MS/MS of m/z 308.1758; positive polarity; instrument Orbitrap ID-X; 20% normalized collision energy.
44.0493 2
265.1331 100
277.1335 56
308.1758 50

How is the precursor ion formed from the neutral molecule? [M+H]+. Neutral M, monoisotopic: 307.1685. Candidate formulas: C19H21N3O (+0.2 ppm), C11H22F5N3O (+0.7 ppm), C11H23ClFN7 (-0.7 ppm), C9H19F2N9O (+1.5 ppm), C11H25N5O3S (+2.3 ppm); 7 CHNOPSFCl formulas within 5 ppm. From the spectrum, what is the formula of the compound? C19H21N3O. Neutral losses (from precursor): CH5N (methylamine) to 277.1335. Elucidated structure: N1(C)CCC(=C2c3ccccc3CCn3c(C=O)cnc32)CC1. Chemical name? Alcaftadine.
